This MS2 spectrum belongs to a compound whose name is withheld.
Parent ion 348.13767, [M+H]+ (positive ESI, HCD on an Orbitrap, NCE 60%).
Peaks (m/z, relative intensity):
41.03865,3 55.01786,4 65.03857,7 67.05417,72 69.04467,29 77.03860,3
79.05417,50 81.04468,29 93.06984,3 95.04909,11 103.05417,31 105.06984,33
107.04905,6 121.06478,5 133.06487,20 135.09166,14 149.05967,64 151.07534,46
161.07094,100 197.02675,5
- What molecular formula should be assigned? C17H21N3O3S
- Translate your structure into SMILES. O1c2ccc(S(=O)(=O)NC3CC(Cn4cccn4)C3)cc2CC1C
